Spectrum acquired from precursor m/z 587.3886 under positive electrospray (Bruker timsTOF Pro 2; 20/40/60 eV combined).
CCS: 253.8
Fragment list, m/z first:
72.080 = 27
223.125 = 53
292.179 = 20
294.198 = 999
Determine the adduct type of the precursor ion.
[2M+H]+
Give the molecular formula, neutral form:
C16H24FN3O
Give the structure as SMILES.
CCN1CCN(c2ccc(C(=O)NC(C)C)cc2F)CC1
Compound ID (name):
4-(4-ethylpiperazin-1-yl)-3-fluoro-N-(propan-2-yl)benzamide
